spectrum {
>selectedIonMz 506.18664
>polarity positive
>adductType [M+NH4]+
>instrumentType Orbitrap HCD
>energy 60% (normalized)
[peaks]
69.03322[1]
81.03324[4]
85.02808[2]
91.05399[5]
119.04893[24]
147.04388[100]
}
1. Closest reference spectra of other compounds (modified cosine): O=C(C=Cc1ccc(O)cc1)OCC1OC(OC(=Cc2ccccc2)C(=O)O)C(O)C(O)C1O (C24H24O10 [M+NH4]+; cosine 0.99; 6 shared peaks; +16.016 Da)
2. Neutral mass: 488.1530
3. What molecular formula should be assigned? C21H28O13
4. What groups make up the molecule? ester; phenol; alcohol; glycoside; benzene ring
5. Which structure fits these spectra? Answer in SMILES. O=C(C=Cc1ccc(O)cc1)OCC1OC(O)C(OC2OC(CO)C(O)C(O)C2O)C(O)C1O
